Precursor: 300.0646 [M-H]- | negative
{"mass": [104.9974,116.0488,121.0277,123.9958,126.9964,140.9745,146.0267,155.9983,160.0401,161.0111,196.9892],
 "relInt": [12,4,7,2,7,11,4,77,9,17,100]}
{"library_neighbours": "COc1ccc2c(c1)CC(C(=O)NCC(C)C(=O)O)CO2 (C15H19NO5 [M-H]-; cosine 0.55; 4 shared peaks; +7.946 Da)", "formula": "C13H16ClNO5", "smiles": "COc1cc(C(=O)NCCCC(=O)O)cc(Cl)c1OC", "instrument": "Bruker timsTOF Pro 2", "collision_energy": "60 eV", "ccs": "240.1"}
